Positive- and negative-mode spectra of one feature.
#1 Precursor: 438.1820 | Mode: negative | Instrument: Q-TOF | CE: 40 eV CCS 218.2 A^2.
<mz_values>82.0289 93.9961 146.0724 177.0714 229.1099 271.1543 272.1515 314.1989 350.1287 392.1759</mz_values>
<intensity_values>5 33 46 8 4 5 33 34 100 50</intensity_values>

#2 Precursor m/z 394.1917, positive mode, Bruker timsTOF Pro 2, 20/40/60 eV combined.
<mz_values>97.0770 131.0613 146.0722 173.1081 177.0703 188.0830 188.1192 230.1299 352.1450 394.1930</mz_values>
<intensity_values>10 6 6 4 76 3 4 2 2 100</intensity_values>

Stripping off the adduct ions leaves 393.1838 from 438.1820 as [M+HCOO]-, 393.1844 from 394.1917 as [M+H]+.
FORMULA	C18H27N5O3S
FRAGMENTS	from the [M+HCOO]- precursor, 392.1759 C18H26N5O3S-, 350.1287 C15H20N5O3S-, 314.1989 C17H24N5O-, 272.1515 C14H18N5O-, 146.0724 C8H8N3-
SMILES	CC(C)n1c(CNC(=O)CN2CCN(S(C)(=O)=O)CC2)nc2ccccc21
